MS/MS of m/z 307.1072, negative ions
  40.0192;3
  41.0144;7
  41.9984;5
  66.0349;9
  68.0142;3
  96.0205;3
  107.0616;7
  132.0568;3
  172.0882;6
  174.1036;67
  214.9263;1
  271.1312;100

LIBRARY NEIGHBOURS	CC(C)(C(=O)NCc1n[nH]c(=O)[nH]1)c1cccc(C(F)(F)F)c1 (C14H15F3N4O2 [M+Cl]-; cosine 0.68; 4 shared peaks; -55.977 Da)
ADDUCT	[M+Cl]-
CANDIDATE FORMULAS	C13H24N2S2 (-1.1 ppm), C8H16F4N6 (+2.0 ppm), C13H16N6O (-2.8 ppm); 9 CHNOPSFCl formulas within 5 ppm
FORMULA	C13H16N6O
FRAGMENTS	271.1312 C13H15N6O-, 174.1036 C10H12N3-, 172.0882 C10H10N3-, 41.9984 CNO-
NEUTRAL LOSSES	ClH (hydrogen chloride) to 271.1312
RDBE	9
SMILES	O=c1[nH]nc(CNc2nc(C3CC3)nc3c2CCC3)[nH]1
INSTRUMENT	Orbitrap ID-X, MSn scans merged into one pseudo-MS2
COLLISION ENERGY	NCE 15/20/40/60 merged
